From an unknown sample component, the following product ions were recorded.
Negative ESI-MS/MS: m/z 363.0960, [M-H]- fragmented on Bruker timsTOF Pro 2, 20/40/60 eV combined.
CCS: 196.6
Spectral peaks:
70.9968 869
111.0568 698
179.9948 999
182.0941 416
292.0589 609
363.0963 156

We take [M-H]-, so the intact neutral weighs 363.0960 + 1.0073 = 364.1033 Da.
Accurate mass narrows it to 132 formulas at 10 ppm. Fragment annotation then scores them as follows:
C8H13F5N8O3 +0.5 ppm, 100%
C9H17F4N6O3P -0.9 ppm, 100%
C10H19F3N4O5S +1.2 ppm, 100%
C16H20N4O2S2 +1.4 ppm, 100%
Fragment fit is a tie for C16H20N4O2S2 and C8H13F5N8O3. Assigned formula C16H20N4O2S2 (+1.4 ppm, RDBE 9).
Main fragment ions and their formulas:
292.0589 C13H14N3OS2-, loss of C3H5NO
182.0941 C8H12N3O2-, loss of C8H7NS2
179.9948 C8H6NS2-, loss of C8H13N3O2
111.0568 C5H7N2O-, loss of C11H12N2OS2
Candidate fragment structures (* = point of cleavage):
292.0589 *N1CCC(NC(=O)c2sc(-c3ccsc3)nc2C)C1
182.0941 *C(=O)NC1CCN(C(=O)NCC)C1
179.9948 *c1sc(-c2ccsc2)nc1C
Spectrum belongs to N-[1-(ethylcarbamoyl)pyrrolidin-3-yl]-4-methyl-2-(thiophen-3-yl)-1,3-thiazole-5-carboxamide (C16H20N4O2S2); structure given as CCNC(=O)N1CCC(NC(=O)c2sc(-c3ccsc3)nc2C)C1.
